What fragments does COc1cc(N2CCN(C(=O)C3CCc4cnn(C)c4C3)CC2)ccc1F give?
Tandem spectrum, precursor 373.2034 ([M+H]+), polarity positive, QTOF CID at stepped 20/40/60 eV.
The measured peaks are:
above 30% of base peak: 135.092,373.204 [C20H26FN4O2+]. 5-30%: 94.065 [C6H8N+],163.087 [C9H11N2O+],168.083 [C9H11FNO+],211.125 [C11H16FN2O+].
CCS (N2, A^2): 197.3
